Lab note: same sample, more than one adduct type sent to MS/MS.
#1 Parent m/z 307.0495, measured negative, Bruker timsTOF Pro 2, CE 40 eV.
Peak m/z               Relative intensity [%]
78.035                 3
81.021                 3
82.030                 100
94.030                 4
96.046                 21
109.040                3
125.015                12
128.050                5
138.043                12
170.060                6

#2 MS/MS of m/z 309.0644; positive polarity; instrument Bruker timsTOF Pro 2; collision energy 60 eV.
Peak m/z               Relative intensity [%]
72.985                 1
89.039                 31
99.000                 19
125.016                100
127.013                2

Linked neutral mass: 308.0568 from 307.0495 as [M-H]-, 308.0571 from 309.0644 as [M+H]+
Based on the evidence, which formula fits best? C14H13ClN2O4. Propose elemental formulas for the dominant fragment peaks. from the [M-H]- precursor, 138.043 C6H6N2O2-; 128.050 C9H6N-; 94.030 C5H4NO-; 82.030 C4H4NO-. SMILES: Cc1cc(C(=O)N(CC(=O)O)Cc2ccccc2Cl)no1. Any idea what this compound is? 2-{N-[(2-chlorophenyl)methyl]-1-(5-methyl-1,2-oxazol-3-yl)formamido}acetic acid.
